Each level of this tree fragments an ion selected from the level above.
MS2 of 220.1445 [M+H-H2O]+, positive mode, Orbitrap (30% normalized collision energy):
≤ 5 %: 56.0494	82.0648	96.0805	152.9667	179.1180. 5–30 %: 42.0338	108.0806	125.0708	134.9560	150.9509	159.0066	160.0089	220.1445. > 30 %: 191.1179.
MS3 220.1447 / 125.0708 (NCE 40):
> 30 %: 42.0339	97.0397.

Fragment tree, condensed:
C12H18N3O+, minus C6H9N gives C6H9N2O+
1. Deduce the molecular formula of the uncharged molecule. C12H19N3O2
2. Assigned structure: CCn1cc2c(n1)C(O)CC1(CCNCC1)O2
